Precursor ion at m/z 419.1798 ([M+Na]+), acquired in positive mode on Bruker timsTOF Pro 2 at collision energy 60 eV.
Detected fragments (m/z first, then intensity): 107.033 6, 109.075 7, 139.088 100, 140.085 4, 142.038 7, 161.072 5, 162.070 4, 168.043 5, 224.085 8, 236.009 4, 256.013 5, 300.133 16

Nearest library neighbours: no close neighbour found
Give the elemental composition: C20H24N6O3
functional_groups: amide; urea; pyridine; piperidine
Report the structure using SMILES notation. O=C(CN1CCN(C2CC2)C1=O)N1CCC(c2nc(-c3ccccn3)no2)CC1
